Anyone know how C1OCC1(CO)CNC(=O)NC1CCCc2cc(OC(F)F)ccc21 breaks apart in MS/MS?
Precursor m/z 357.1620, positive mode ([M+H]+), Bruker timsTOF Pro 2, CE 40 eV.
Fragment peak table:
mz: 83.0493 118.0871 129.0707 147.0811 149.0768 157.0685 161.0931 197.0782
Abund: 3 5 12 21 6 5 13 100
